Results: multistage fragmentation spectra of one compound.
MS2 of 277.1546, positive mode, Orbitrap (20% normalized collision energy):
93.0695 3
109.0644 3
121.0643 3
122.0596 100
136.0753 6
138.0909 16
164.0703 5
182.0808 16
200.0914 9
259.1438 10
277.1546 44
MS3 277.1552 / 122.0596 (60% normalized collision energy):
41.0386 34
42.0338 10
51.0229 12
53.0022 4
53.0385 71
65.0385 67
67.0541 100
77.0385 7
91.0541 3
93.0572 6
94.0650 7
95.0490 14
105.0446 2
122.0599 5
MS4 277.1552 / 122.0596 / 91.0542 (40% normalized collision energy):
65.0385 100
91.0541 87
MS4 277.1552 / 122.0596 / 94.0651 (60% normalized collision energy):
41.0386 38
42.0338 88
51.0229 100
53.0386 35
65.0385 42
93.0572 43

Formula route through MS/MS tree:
C15H21N2O3+, minus C8H13NO2 gives C7H8NO+, minus HNO gives C7H7+
C15H21N2O3+, minus C8H13NO2 gives C7H8NO+, minus CO gives C6H8N+
Adduct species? [M+H]+. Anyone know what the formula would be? C15H20N2O3. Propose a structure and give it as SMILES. Cc1cc(C(=O)N2CCC3(CC2)CC3C(=O)O)c(C)[nH]1.
